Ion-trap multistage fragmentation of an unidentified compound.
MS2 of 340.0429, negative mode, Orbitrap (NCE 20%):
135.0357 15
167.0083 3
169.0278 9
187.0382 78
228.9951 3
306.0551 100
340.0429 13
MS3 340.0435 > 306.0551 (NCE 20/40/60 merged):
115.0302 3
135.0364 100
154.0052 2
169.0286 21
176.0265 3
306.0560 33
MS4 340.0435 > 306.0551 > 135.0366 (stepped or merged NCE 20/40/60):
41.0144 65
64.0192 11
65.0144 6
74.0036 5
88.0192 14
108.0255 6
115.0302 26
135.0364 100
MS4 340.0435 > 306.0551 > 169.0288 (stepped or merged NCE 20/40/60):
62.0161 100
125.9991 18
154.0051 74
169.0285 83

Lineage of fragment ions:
C13H12ClFN5OS- -(H2S)-> C13H10ClFN5O- -(C7H4FNO)-> C6H6ClN4-
{"adduct": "[M-H]-", "formula": "C13H13ClFN5OS", "smiles": "Cc1c(Cl)c(C(=O)NNC(=S)Nc2ccc(F)cc2)nn1C", "name": "2-[(4-chloro-1,5-dimethyl-1H-pyrazol-3-yl)carbonyl]-N-(4-fluorophenyl)hydrazinecarbothioamide"}
